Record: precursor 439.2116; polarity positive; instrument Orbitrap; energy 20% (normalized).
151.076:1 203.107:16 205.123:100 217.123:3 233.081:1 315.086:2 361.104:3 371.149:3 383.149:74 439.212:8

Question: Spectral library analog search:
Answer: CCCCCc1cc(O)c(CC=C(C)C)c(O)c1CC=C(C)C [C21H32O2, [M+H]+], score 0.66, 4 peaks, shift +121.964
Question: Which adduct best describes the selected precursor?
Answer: [M+H]+
Question: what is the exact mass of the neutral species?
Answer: 438.2042
Question: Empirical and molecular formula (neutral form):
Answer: C26H30O6
Question: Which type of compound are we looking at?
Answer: Isoflavonoids / O-methylated isoflavonoids
Question: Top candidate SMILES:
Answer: CC(C)=CCc1c(O)cc2c(c1O)C(=O)C(c1cc(C(C)(C)C=C)c(O)cc1OC)CO2
Question: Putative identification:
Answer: Tomentosanol A
